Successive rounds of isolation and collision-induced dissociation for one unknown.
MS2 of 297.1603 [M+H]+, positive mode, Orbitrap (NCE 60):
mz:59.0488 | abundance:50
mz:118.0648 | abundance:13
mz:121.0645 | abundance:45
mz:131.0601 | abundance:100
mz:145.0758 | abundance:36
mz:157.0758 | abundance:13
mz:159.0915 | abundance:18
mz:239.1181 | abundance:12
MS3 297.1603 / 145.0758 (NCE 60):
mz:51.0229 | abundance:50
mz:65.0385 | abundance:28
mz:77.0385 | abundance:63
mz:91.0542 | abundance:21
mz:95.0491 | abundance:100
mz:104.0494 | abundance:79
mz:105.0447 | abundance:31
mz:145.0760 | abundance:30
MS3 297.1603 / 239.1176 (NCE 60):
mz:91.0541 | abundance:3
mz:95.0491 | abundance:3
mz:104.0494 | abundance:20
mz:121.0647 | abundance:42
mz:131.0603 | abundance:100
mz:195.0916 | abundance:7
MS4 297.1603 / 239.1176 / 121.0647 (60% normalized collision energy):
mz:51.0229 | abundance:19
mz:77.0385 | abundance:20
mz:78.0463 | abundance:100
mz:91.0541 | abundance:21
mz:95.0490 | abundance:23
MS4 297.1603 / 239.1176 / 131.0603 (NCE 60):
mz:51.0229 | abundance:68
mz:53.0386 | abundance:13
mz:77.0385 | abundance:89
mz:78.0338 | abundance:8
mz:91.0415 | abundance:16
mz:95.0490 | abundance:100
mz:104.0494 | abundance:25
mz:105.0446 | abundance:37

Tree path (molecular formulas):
C18H21N2O2+, minus C9H12O2 gives C9H9N2+
C18H21N2O2+, minus C3H6O gives C15H15N2O+, minus C7H6N2 gives C8H9O+
C18H21N2O2+, minus C3H6O gives C15H15N2O+, minus C7H8O gives C8H7N2+
Which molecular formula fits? C18H20N2O2. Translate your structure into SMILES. COCCn1c(Cc2ccc(OC)cc2)nc2ccccc21.
